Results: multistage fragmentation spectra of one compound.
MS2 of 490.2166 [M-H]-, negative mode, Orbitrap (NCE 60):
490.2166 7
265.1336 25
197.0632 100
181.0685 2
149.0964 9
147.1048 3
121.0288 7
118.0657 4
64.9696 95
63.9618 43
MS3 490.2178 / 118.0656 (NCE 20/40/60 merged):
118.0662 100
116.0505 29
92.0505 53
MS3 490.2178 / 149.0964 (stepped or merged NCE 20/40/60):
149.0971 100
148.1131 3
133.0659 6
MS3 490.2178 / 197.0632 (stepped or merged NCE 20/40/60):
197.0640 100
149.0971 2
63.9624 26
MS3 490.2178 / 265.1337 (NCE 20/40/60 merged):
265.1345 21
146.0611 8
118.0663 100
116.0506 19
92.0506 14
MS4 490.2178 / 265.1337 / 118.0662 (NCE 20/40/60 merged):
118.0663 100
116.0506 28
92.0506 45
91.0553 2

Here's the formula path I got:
C28H32N3O3S-, minus C20H24N2O3S gives C8H8N-
C28H32N3O3S-, minus C18H19N3O gives C10H13O2S-
C28H32N3O3S-, minus C11H15NO2S gives C17H17N2O-, minus C9H9NO gives C8H8N-
Determine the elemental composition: C28H33N3O3S
SMILES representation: c1cccc(N2CCN(C(=O)c3ccc(CNS(=O)(=O)c4ccc(C(C)(C)C)cc4)cc3)CC2)c1
